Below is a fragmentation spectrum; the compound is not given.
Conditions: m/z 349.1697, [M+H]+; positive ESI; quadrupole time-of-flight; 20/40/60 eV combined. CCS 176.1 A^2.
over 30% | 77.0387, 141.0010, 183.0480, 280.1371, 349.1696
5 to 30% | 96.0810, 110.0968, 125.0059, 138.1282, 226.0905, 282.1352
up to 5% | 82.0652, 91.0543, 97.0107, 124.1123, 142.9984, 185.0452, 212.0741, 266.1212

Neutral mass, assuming [M+H]+: 349.1697 - 1.0073 = 348.1624 Da.
Filtering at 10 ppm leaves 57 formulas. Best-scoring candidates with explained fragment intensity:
C15H18F2N8 +0.5 ppm, 82%
C17H24N4O2S +1.2 ppm, 97%
C14H25FN4O3S -2.1 ppm, 96%
C15H29N2O3PS -3.5 ppm, 96%
C10H21FN10OS +5.7 ppm, 85%
Fragments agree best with C17H24N4O2S, which has 8 rings plus double bonds and a +1.2 ppm error.
How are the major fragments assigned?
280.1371 C15H22NO2S+, loss of C2H3N3
226.0905 C11H16NO2S+, loss of C6H9N3
183.0480 C9H11O2S+, loss of C8H14N4
141.0010 C6H5O2S+, loss of C11H20N4
138.1282 C9H16N+, loss of C8H9N3O2S
125.0059 C6H5OS+, loss of C11H20N4O
110.0968 C7H12N+, loss of C10H13N3O2S
96.0810 C6H10N+, loss of C11H15N3O2S
77.0387 C6H5+, loss of C11H20N4O2S; phenyl
Rough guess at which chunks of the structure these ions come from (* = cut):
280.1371 *CC1CCCCN1CCCS(=O)(=O)c1ccccc1
226.0905 *CCN(*)CCCS(=O)(=O)c1ccccc1
183.0480 *CCCS(=O)(=O)c1ccccc1
141.0010 *S(=O)(=O)c1ccccc1
The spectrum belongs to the C17H24N4O2S compound O=S(=O)(CCCN1CCCCC1Cn1cncn1)c1ccccc1.
